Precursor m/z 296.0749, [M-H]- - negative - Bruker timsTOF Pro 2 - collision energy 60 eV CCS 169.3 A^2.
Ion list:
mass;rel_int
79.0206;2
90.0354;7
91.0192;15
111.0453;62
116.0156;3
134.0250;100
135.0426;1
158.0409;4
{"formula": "C14H13F2NO4", "smiles": "COCc1ccc(C(=O)Nc2cccc(OC(F)F)c2)o1"}
